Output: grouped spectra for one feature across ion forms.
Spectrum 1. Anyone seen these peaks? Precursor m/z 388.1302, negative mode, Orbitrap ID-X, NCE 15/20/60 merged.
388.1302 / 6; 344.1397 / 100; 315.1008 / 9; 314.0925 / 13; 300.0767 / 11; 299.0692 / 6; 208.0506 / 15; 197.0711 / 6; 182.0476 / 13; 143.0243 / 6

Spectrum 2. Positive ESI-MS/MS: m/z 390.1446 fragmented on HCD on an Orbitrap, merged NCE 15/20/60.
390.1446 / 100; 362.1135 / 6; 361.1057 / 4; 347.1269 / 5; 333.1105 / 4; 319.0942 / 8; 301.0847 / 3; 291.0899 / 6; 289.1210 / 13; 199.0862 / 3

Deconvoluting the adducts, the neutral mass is 389.1375 from 388.1302 as [M-H]-, 389.1373 from 390.1446 as [M+H]+.
formula	C22H19N3O4
fragments	from the [M+H]+ precursor, 362.1135 C20H16N3O4+; 361.1057 C20H15N3O4+
smiles	CCOc1ccc(-c2[nH]nc3nc(-c4cccc(OC)c4)cc(C(=O)O)c23)cc1
